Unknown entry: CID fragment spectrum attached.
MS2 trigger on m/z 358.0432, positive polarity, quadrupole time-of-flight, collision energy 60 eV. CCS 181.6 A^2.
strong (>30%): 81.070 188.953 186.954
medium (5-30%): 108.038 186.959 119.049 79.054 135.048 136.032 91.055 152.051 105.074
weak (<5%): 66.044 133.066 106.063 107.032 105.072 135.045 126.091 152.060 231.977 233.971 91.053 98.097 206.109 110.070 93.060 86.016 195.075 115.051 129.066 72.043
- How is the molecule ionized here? [M+H]+
- Mass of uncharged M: 357.0376
- Formula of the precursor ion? C15H18BrFNO3+
- Base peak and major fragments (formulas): 186.954 C7H5BrF+, 119.049 C8H7O+, 108.038 C7H5F+, 81.070 C6H9+, 79.054 C6H7+
- m/z 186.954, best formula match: C7H5BrF+
- What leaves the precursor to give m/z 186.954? C8H13NO3
- Diagnostic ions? 91.053 = benzyl/tropylium
- Composition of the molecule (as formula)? C15H17BrFNO3
- From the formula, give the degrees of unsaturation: 7
- What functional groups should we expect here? carboxylic acid, amide, benzene ring, aryl fluoride, aryl bromide
- Propose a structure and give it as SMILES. O=C(Cc1ccc(F)c(Br)c1)NC1CCC(C(=O)O)CC1
- Identified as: 4-[2-(3-bromo-4-fluorophenyl)acetamido]cyclohexane-1-carboxylic acid
